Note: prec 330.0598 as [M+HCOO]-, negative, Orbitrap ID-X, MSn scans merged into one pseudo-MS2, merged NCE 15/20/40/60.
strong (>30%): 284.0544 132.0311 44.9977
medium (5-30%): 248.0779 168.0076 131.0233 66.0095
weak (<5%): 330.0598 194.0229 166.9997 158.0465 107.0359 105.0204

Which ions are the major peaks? 284.0544 C10H11ClN5O3-, 248.0779 C10H10N5O3-, 132.0311 C5H2N5-. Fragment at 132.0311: C5H2N5-. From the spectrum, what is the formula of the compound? C10H12ClN5O3. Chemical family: Nucleosides, nucleotides, and analogues > Purine nucleosides > Purine 2-deoxyribonucleosides. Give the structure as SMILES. O1C(CO)C(O)CC1n1cnc2c(N)nc(Cl)nc21. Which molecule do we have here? Cladribine.
